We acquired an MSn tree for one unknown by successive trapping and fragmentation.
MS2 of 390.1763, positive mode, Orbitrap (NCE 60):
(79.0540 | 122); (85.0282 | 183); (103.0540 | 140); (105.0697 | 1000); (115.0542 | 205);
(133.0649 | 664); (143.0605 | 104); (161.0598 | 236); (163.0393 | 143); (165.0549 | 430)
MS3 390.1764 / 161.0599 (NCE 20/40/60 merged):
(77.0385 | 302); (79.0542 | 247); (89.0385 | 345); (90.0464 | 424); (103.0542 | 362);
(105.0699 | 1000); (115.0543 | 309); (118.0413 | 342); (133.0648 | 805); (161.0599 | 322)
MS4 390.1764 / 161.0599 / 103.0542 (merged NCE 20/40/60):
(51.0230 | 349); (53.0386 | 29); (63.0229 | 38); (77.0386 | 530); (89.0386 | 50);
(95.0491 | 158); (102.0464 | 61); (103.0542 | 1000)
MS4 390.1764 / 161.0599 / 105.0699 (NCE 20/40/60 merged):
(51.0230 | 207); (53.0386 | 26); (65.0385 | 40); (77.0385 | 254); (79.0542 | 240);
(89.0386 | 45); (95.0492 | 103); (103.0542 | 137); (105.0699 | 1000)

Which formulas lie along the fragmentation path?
C17H28NO9+, minus C7H19NO7 gives C10H9O2+, minus C2H2O2 gives C8H7+
C17H28NO9+, minus C7H19NO7 gives C10H9O2+, minus C2O2 gives C8H9+
- In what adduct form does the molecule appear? [M+NH4]+
- Proposed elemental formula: C17H24O9
- Any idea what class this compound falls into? Organic oxygen compounds > Organooxygen compounds > Carbohydrates and carbohydrate conjugates
- Which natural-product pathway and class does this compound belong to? Terpenoids; Monoterpenoids
- Canonical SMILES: COc1cc(C=CCO)cc(OC)c1OC1OC(CO)C(O)C(O)C1O
- Best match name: Syringin
- In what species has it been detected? Eleutherococcus senticosus, Viscum album, Magnolia obovata and 79 more
